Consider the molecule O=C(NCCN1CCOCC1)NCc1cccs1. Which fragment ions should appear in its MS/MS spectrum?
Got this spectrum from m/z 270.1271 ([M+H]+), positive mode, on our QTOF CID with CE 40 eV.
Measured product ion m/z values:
97.011 100 C5H5S+
114.092 27 C6H12NO+
157.098 8 C7H13N2O2+
99.007 6
70.065 2 C4H8N+
Ion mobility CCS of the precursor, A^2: 160.3
